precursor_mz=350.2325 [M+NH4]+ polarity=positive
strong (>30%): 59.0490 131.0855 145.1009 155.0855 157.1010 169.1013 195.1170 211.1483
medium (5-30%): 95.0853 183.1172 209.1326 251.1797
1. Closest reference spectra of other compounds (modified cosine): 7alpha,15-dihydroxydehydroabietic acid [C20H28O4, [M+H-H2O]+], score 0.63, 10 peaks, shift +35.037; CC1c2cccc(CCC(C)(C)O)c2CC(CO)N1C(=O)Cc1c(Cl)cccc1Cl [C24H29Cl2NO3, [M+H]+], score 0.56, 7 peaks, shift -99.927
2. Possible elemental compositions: C20H28O4 (-0.3 ppm), C10H26F2N6O4 (+0.9 ppm), C14H29N4O3P (+2.9 ppm), C11H22F2N10 (-3.1 ppm); 13 CHNOPSFCl formulas within 5 ppm
3. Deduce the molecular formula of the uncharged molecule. C20H28O4
4. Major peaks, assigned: 195.1170 C15H15+; 131.0855 C10H11+; 59.0490 C3H7O+
5. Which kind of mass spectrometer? Orbitrap ID-X
6. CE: 60% (normalized)
